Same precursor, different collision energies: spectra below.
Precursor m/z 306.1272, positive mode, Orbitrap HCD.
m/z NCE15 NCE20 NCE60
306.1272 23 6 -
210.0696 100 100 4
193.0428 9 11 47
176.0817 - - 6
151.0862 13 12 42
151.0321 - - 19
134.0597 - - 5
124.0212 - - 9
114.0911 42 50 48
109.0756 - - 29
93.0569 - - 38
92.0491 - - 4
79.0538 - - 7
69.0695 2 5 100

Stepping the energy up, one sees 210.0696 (C9H12N3OS+) lose its lead to 69.0695 (C5H9+).
- Which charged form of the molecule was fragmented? [M+H]+
- Which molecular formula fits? C15H19N3O2S
- Annotation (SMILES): c1cc(NC(=S)NC(=O)C2CCCC2)ccc1NC(C)=O
